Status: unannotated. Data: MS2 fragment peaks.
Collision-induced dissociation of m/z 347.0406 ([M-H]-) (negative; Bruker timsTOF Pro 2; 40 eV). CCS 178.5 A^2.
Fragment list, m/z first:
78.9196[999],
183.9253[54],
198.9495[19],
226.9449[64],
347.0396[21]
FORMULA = C16H17BrN2O2
SMILES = Cn1cc(NC(=O)C(C)(C)c2ccccc2)cc(Br)c1=O
